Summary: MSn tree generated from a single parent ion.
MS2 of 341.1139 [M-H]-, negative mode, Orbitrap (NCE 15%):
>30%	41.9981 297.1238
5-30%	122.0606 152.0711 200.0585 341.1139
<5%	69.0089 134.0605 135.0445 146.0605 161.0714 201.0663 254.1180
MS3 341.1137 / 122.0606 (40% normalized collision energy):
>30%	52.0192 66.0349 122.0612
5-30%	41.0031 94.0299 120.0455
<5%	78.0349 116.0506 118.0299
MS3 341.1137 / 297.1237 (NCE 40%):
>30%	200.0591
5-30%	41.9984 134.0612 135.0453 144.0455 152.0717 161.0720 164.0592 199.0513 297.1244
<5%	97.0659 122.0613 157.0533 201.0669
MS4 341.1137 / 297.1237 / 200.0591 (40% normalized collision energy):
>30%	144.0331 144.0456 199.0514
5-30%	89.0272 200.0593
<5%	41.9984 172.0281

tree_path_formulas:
C18H17N2O5-, minus C11H9NO4 gives C7H8NO-
C18H17N2O5-, minus CO2 gives C17H17N2O3-, minus C6H9O gives C11H8N2O2-
FORMULA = C18H18N2O5
NAME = 2-(2,3-dihydro-1-benzofuran-5-yl)-2-[(4,5,6,7-tetrahydro-1,2-benzoxazol-3-yl)formamido]acetic acid
SMILES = O=C(NC(C(=O)O)c1ccc2c(c1)CCO2)c1noc2c1CCCC2
